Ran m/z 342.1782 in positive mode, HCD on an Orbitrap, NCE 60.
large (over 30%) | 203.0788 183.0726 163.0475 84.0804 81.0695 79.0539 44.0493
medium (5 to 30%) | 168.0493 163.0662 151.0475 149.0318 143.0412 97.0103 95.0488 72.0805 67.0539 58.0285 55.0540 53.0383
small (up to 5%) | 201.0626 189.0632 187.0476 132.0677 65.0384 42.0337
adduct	[M+H]+
formula	C17H22F3N3O
name	N-methyl-N-{[2-(trifluoromethyl)-5H,6H,7H,8H-imidazo[1,2-a]pyridin-6-yl]methyl}hept-6-ynamide
smiles	C#CCCCCC(=O)N(C)CC1CCc2nc(C(F)(F)F)cn2C1
